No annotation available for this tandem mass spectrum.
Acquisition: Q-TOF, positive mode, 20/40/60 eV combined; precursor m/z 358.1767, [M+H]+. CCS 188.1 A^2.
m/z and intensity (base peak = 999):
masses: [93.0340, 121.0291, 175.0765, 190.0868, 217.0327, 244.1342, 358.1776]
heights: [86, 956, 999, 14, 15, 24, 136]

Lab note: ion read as [M+H]+, so M = 358.1767 - 1.0073 = 357.1694 Da.
Mass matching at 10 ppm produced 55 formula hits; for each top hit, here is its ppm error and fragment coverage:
C12H23N9O2S -0.3 ppm, 99%
C19H23N3O4 +1.6 ppm, 99%
C16H24FN3O5 -1.6 ppm, 99%
C14H24ClN7O2 +4.0 ppm, 99%
C13H24N7O3P +4.5 ppm, 99%
Parsimony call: C19H23N3O4 (+1.6 ppm, RDBE 10) beats C12H23N9O2S, which covers the fragments equally but needs more heteroatom kinds.
Fragment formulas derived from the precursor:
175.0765 C11H11O2+, loss of C8H13N3O2
121.0291 C7H5O2+, loss of C12H19N3O2
93.0340 C6H5O+, loss of C13H19N3O3
The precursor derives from 4-cyclobutoxy-N-[(3S,4S)-4-[(1-methyl-1H-pyrazol-4-yl)oxy]oxolan-3-yl]benzamide (C19H23N3O4), SMILES Cn1cc(OC2COCC2NC(=O)c2ccc(OC3CCC3)cc2)cn1.
